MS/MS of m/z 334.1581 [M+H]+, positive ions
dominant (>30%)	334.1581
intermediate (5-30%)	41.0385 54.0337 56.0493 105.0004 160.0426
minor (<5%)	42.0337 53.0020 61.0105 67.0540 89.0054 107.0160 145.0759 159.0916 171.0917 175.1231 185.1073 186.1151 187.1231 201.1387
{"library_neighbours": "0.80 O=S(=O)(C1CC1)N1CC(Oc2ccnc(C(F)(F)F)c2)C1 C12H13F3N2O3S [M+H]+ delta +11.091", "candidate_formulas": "C16H25ClFNO3 (+0.4 ppm), C17H23N3O2S (-0.8 ppm), C10H23N9S2 (-2.9 ppm); 23 CHNOPSFCl formulas within 5 ppm", "formula": "C17H23N3O2S", "smiles": "CC(C)(C)c1nc2ccccc2n1C1CN(S(=O)(=O)C2CC2)C1", "instrument": "Orbitrap ID-X, MSn scans merged into one pseudo-MS2", "collision_energy": "NCE 20/40/45/60 merged"}
